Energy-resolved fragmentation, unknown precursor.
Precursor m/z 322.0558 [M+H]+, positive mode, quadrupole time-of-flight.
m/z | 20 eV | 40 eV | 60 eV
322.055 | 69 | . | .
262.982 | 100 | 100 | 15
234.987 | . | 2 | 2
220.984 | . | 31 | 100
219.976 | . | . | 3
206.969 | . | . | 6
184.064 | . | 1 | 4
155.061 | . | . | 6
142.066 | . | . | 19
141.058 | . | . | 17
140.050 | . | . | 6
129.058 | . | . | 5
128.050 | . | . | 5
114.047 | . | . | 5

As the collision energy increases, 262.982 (C11H8BrN2O+) gives way to 220.984 (C10H8BrN+) as the dominant ion.
Peak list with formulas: 262.982 C11H8BrN2O+, 220.984 C10H8BrN+, 142.066 C10H8N+, 141.058 C10H7N+. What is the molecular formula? C14H16BrN3O. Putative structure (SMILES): CCN(C)C(=O)NCc1cc2cccnc2cc1Br.
